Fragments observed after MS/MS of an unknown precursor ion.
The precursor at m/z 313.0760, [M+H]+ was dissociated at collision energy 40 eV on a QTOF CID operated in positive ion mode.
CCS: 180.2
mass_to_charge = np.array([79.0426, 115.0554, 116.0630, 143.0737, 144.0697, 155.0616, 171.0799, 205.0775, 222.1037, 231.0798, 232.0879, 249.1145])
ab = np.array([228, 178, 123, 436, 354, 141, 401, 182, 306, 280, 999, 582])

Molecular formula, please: C15H12N4O2S. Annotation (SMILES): O=S(=O)(Nc1ccc(-c2ccccc2)nn1)c1cccnc1.
